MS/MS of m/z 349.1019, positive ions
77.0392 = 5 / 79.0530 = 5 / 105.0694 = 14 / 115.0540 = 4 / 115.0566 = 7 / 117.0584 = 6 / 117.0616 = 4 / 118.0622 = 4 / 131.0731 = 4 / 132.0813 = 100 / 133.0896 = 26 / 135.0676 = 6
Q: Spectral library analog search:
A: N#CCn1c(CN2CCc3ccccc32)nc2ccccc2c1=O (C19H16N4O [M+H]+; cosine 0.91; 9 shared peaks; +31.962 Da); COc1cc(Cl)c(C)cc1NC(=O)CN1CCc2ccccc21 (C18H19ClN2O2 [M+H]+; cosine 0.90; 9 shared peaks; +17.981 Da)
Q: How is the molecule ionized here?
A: [M+H]+
Q: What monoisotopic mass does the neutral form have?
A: 348.0944
Q: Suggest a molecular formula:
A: C17H17FN2O3S
Q: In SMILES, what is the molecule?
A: CC(=O)Nc1cc(S(=O)(=O)Nc2ccc3c(c2)CCC3)ccc1F
Q: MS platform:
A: Bruker timsTOF Pro 2
Q: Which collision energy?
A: 60 eV
Q: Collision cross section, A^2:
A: 183.9
